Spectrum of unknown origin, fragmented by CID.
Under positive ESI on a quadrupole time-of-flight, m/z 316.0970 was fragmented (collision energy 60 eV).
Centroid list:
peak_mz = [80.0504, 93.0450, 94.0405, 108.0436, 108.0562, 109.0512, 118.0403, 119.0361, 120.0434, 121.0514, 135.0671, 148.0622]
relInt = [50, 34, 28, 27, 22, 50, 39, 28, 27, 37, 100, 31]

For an [M+H]+ ion, the uncharged species has mass 316.0970 - 1.0073 = 315.0897 Da.
We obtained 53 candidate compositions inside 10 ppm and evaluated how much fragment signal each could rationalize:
C13H13N7OS -1.6 ppm, 100%
C10H11F2N7O3 +1.8 ppm, 100%
C15H14ClN5O +3.3 ppm, 100%
C18H10FN5 -7.3 ppm, 100%
Candidates C15H14ClN5O and C18H10FN5 explain the spectrum equally; C15H14ClN5O is correct (+3.3 ppm, RDBE 11).
Proposed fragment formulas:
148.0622 C6H6N5+, loss of C9H9ClO
121.0514 C5H5N4+, loss of C10H10ClNO
119.0361 C5H3N4+, loss of C10H12ClNO
Bond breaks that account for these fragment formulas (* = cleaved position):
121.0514 *c1ncnc2[nH]ncc12
119.0361 *c1ncnc2[nH]ncc12
What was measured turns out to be Clc1ccc(C2CN(c3ncnc4[nH]ncc34)CCO2)cc1, i.e. C15H14ClN5O.
